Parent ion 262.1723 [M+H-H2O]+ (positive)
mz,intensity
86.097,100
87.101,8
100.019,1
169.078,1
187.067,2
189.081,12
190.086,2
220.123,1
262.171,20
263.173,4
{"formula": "C15H22FN3O", "fragments": "189.081 C11H10FN2+, 86.097 C5H12N+", "smiles": "CC(C)N(C)CC(=O)Nc1c(F)cccc1NC1CC1", "instrument": "Bruker timsTOF Pro 2", "collision_energy": "stepped 20/40/60 eV", "ccs": "161.1"}
